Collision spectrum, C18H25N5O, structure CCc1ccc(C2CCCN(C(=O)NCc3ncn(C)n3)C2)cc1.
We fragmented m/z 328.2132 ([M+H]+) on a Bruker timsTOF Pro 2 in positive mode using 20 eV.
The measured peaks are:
data <- data.frame(mass = c(96.056, 139.062, 190.160, 216.139, 328.214),
  h = c(9, 61, 100, 52, 42),
  assignment = c("C4H6N3+", "C5H7N4O+", "C13H20N+", "C14H18NO+", "C18H26N5O+"))
Ion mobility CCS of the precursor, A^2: 181.1
